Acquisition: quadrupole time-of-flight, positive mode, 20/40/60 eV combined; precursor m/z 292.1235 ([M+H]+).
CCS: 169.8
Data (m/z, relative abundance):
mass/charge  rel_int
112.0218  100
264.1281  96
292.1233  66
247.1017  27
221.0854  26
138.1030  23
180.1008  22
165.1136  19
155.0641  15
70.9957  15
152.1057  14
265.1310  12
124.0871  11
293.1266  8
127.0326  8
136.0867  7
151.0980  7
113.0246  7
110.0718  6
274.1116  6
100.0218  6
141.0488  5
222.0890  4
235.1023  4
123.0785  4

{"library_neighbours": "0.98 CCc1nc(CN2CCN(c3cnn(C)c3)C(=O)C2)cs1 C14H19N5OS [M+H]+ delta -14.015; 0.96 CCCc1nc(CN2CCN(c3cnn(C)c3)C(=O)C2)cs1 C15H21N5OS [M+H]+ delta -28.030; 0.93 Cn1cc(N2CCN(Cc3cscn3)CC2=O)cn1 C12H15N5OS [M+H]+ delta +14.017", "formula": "C13H17N5OS", "rdbe": "8", "groups": "lactam; tertiary amine; piperazine; pyrazole; thiazole", "smiles": "Cc1nc(CN2CCN(c3cnn(C)c3)C(=O)C2)cs1"}
